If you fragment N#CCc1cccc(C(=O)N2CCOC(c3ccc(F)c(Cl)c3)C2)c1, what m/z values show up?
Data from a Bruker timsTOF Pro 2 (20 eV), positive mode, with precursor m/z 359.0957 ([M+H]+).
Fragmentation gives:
m/z 359.096  98.9% <C19H17ClFN2O2+>, 341.085  2.6% <C19H15ClFN2O+>, 272.065  9.4% <C16H12ClFN+>, 245.053  4.1%, 229.098  2.1% <C13H13N2O2+>, 198.049  13.3% <C10H10ClFN+>, 188.072  31.5% <C11H10NO2+>, 185.109  2.3%, 144.045  100.0%
Ion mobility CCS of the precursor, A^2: 187.1
